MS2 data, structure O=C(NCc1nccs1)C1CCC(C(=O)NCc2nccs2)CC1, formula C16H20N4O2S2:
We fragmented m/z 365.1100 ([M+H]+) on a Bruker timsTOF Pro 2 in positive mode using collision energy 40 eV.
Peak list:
• 115.0332 | 1.00 (C4H7N2S+)
• 98.0063 | 0.75 (C4H4NS+)
• 81.0704 | 0.60 (C6H9+)
• 223.0908 | 0.14 (C11H15N2OS+)
• 79.0547 | 0.08 (C6H7+)
• 109.0651 | 0.07 (C7H9O+)
• 205.0803 | 0.06 (C11H13N2S+)
CCS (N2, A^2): 198.3
